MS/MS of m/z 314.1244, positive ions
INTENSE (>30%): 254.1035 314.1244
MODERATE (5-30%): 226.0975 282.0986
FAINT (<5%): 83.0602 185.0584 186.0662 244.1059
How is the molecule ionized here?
[M+H]+
Monoisotopic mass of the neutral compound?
313.1175
Formula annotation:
C15H15N5O3
What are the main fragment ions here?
282.0986 C14H12N5O2+, 254.1035 C13H12N5O+
Neutral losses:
CH4O (methanol) to 282.0986
SMILES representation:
c1cccc(-n2nnc3c(=O)n(C(CC)C(=O)OC)cnc32)c1
Which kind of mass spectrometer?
Orbitrap ID-X
CE:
NCE 20
